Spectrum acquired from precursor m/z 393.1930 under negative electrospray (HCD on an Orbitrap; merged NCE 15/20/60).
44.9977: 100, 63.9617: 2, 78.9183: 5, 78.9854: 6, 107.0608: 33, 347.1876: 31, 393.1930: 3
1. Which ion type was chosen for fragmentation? [M+HCOO]-
2. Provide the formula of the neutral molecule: C21H24N4O
3. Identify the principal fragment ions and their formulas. 347.1876 C21H23N4O-, 107.0608 C6H7N2-
4. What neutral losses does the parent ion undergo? CH2O2 (formic acid from the adduct) to 347.1876
5. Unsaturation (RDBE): 12
6. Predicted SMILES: Cc1nc2c([nH]1)CC(C(=O)N1CCC(C#N)(c3ccccc3)CC1)CC2
